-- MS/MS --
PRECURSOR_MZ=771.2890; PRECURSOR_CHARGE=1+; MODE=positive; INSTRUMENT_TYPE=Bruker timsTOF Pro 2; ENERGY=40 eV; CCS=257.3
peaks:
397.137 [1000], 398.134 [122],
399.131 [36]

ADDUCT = [2M+Na]+
FORMULA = C17H24F2N2O3S
